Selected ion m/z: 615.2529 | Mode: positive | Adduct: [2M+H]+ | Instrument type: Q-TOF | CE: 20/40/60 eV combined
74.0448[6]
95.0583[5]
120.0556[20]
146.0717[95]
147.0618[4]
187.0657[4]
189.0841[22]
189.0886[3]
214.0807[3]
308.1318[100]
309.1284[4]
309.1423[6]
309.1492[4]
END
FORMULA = C17H14FN5
GROUPS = benzene ring; pyridine; aryl fluoride
SMILES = CC(Nc1ccc2ccc(F)cc2n1)c1nnc2ccccn12
